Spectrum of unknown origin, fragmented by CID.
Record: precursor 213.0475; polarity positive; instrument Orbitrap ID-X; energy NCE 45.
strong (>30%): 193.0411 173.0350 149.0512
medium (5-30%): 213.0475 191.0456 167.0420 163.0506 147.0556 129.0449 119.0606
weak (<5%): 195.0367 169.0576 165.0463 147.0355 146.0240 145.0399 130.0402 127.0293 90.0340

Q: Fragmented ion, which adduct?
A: [M+H]+
Q: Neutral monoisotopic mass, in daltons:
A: 212.0397
Q: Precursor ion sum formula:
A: C9H7F2N2O2+
Q: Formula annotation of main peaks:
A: 193.0411 C9H6FN2O2+; 173.0350 C9H5N2O2+; 163.0506 C8H7N2O2+; 149.0512 C8H6FN2+; 129.0449 C8H5N2+
Q: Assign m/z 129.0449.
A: C8H5N2+
Q: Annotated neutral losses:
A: FH (hydrogen fluoride) to 193.0411
Q: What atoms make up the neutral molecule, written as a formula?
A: C9H6F2N2O2
Q: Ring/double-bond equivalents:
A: 7
Q: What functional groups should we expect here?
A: carboxylic acid; benzene ring; imidazole
Q: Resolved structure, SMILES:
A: O=C(O)c1ccc2nc(C(F)F)[nH]c2c1
